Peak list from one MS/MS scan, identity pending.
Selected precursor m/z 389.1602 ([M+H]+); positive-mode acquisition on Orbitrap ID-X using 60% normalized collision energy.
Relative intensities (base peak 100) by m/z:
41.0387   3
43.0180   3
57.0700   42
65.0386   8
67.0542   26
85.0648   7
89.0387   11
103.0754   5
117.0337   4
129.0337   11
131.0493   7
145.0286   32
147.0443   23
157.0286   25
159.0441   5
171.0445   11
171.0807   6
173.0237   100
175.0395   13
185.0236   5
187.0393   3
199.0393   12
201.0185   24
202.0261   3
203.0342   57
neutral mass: 388.1522
precursor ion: C21H25O7+
fragments: 203.0342 C11H7O4+; 201.0185 C11H5O4+; 199.0393 C12H7O3+; 175.0395 C10H7O3+; 173.0237 C10H5O3+; 157.0286 C10H5O2+; 67.0542 C5H7+; 57.0700 C4H9+
diagnostic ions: 57.0700 = butyl cation
formula: C21H24O7
smiles: CC(C)CC(=O)OC(COc1c2occc2cc2ccc(=O)oc12)C(C)(C)O
name: Heraclenol 2'-O-isovalerate
